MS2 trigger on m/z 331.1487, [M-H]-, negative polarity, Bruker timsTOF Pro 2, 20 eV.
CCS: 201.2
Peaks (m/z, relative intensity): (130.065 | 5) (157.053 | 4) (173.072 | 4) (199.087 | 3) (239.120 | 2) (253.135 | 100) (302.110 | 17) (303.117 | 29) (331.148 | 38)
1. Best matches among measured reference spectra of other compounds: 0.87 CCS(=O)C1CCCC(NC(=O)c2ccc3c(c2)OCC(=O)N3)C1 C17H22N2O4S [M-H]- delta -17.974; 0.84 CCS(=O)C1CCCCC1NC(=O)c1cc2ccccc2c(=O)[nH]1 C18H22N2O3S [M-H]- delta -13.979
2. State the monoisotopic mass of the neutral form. 332.1558
3. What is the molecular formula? C18H24N2O2S
4. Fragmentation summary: 303.117 C16H19N2O2S-, 302.110 C16H18N2O2S-, 253.135 C16H17N2O-, 173.072 C10H9N2O-, 130.065 C9H8N-
5. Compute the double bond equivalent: 8
6. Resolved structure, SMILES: CCS(=O)C1CCCC(NC(=O)c2c(C)[nH]c3ccccc23)C1
